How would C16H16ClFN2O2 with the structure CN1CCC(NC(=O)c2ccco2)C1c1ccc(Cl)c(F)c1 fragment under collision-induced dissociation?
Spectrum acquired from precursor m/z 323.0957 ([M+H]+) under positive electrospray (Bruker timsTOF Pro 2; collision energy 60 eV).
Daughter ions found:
s, > 30 %: 95.014 [C5H3O2+], 133.045 [C9H6F+], 134.053 [C9H7F+], 143.007 [C7H5ClF+], 146.053 [C10H7F+], 175.080 [C11H10FN+], 176.087 [C11H11FN+]
m, 5–30 %: 148.062 [C8H8N2O+], 162.072 [C10H9FN+], 177.095 [C11H12FN+], 196.033 [C10H8ClFN+], 210.049 [C11H10ClFN+]
CCS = 175.7
